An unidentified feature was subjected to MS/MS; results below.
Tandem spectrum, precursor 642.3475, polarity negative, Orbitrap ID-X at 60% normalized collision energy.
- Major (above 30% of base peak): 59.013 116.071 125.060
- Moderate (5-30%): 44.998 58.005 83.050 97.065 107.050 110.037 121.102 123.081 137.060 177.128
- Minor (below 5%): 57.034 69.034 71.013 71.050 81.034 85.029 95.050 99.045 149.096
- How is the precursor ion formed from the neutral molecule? [M+HCOO]-
- MolecularFormula: C31H51NO10
- Known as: Mycaminosyltylonolide
- Assigned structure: CCC1OC(=O)CC(O)C(C)C(OC2OC(C)C(O)C(N(C)C)C2O)C(CC=O)CC(C)C(=O)C=CC(C)=CC1CO
